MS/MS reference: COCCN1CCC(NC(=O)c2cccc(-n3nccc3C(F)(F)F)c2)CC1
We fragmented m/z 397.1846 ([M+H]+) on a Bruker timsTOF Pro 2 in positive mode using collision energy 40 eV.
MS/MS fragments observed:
LARGE (over 30%): m/z 142.1231	239.0431
MEDIUM (5 to 30%): m/z 322.1171	110.0968	397.1857	88.0760	84.0811	211.0488
